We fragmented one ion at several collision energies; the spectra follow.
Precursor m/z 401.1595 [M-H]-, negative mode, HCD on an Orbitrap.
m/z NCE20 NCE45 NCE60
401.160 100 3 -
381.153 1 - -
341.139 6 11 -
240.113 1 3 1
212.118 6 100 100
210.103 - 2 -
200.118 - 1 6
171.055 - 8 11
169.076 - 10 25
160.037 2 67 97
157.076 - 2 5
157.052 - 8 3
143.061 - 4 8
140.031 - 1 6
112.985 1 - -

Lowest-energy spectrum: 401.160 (C21H20F3N4O-) on top. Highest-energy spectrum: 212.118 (C13H14N3-) on top.
1. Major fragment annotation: 341.139 C21H17N4O-; 212.118 C13H14N3-; 169.076 C11H9N2-; 160.037 C7H5F3N-
2. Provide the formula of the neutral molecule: C21H21F3N4O
3. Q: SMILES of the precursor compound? O=C(CN1CCC(c2nc3ccccc3[nH]2)CC1)Nc1ccccc1C(F)(F)F
